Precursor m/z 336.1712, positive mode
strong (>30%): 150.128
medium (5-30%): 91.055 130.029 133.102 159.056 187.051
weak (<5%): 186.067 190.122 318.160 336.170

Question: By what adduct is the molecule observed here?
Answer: [M+H]+
Question: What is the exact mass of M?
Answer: 335.1634
Question: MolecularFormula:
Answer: C20H21N3O2
Question: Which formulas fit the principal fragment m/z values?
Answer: 187.051 C10H7N2O2+, 159.056 C9H7N2O+, 150.128 C10H16N+, 133.102 C10H13+, 130.029 C8H4NO+, 91.055 C7H7+
Question: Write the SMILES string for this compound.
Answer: O=C(CNC(=O)c1ccc(C#N)cc1)NC(C)CCc1ccccc1
Question: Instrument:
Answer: Bruker timsTOF Pro 2
Question: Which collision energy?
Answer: 20 eV
Question: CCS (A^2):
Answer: 184.3
